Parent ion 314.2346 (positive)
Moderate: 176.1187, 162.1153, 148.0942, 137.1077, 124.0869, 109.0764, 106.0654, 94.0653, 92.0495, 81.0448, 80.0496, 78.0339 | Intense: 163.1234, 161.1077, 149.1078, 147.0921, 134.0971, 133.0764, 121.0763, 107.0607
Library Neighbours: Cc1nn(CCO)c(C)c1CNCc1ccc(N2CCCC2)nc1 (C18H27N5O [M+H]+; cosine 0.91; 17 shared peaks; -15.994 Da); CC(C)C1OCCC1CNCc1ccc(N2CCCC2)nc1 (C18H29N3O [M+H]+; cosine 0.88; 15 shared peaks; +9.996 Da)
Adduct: [M+H]+
Neutral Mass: 313.2266
Candidate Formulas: C15H28FN5O (-1.5 ppm), C18H27N5 (+2.2 ppm), C17H32ClN3 (-3.7 ppm), C12H29F2N5O2 (-5.1 ppm), C15H31N5S (-8.6 ppm); 6 CHNOPSFCl formulas within 10 ppm
Formula: C18H27N5
Smiles: C1CCCN1c1ccc(CNC(CC)c2cnn(CC)c2)cn1
Instrument: Bruker timsTOF Pro 2
Collision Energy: 60 eV
Ccs: 176.8
